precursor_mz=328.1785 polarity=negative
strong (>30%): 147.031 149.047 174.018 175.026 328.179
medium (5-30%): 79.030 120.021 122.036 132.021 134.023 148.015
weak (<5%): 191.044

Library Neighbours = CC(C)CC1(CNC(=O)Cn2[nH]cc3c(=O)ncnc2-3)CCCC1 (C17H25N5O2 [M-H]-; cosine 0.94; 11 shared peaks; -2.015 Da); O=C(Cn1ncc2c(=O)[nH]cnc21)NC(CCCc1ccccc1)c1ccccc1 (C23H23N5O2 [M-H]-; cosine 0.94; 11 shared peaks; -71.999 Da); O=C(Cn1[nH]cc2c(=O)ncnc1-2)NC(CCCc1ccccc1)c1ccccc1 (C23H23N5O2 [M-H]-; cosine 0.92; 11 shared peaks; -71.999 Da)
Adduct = [M-H]-
Candidate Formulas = C17H23N5O2 (+1.8 ppm), C15H22F3N5 (+9.3 ppm), C14H24F5N3 (-9.9 ppm); 26 CHNOPSFCl formulas within 10 ppm
Formula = C17H23N5O2
Fragments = 175.026 C7H3N4O2-, 174.018 C7H2N4O2-, 147.031 C6H3N4O-
Rdbe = 9
Name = 2-{4-oxo-1H,2H,4H-pyrazolo[3,4-d]pyrimidin-1-yl}-N-{1,7,7-trimethylbicyclo[2.2.1]heptan-2-yl}acetamide
Smiles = CC1(C)C2CCC1(C)C(NC(=O)Cn1[nH]cc3c(=O)ncnc1-3)C2
Instrument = Bruker timsTOF Pro 2
Collision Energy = 40 eV
Ccs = 179.8
